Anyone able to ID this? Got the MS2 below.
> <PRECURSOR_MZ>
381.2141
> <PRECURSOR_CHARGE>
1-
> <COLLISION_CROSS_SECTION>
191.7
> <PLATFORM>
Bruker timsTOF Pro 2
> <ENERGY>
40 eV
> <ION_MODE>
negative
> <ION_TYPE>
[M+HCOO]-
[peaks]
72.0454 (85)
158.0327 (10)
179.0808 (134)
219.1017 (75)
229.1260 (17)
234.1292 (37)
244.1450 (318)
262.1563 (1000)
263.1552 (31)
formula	C17H28N4O3
smiles	CNC(=O)CC1(O)CCCN(C(=O)c2cn(C)nc2C(C)(C)C)C1
